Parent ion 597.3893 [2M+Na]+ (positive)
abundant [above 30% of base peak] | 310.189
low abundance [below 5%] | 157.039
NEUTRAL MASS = 287.1998
FORMULA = C17H25N3O
FRAGMENTS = 310.189 C17H25N3NaO+; 157.039 C9H5N2O+
RDBE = 7
SMILES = O=C(NCc1ccccn1)N1CCC2(CCCCC2)CC1
INSTRUMENT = Bruker timsTOF Pro 2
COLLISION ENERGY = 40 eV
CCS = 258.9
